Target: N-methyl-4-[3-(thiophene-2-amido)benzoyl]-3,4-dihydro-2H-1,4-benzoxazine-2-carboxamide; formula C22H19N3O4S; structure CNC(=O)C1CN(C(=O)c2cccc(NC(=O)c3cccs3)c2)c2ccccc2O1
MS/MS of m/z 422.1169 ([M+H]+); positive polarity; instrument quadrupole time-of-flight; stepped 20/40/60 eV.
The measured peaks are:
110.9902 37
169.0528 8
170.0597 5
174.0376 3
184.0221 7
201.0246 3
202.0326 6
230.0277 100
232.0248 6
422.1173 4
Ion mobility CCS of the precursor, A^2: 196.0
